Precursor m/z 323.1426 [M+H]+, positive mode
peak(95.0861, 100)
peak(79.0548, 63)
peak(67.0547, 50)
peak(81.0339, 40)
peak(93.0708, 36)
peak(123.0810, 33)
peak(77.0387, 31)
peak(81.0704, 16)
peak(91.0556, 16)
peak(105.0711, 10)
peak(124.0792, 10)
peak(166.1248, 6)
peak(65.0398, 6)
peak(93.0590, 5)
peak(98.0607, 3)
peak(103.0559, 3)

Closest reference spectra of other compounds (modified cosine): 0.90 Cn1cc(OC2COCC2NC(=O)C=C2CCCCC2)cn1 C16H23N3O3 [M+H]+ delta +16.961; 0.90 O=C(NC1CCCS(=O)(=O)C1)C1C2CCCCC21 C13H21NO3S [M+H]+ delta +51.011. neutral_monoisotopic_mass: 322.1351. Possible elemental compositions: C16H22N2O3S (+0.7 ppm), C13H23FN2O4S (-2.9 ppm), C13H21ClF2N4O (-5.8 ppm), C14H19FN6S (-7.0 ppm), C12H22N2O8 (-7.1 ppm); 45 CHNOPSFCl formulas within 10 ppm. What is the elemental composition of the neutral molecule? C16H22N2O3S. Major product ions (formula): 123.0810 C8H11O+, 95.0861 C7H11+, 93.0708 C7H9+, 81.0704 C6H9+, 81.0339 C5H5O+, 79.0548 C6H7+, 77.0387 C6H5+, 67.0547 C5H7+. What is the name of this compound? N-[2-(phenylsulfamoyl)ethyl]bicyclo[4.1.0]heptane-7-carboxamide. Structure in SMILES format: O=C(NCCS(=O)(=O)Nc1ccccc1)C1C2CCCCC21. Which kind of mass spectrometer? Bruker timsTOF Pro 2. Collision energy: 60 eV. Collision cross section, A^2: 178.6.
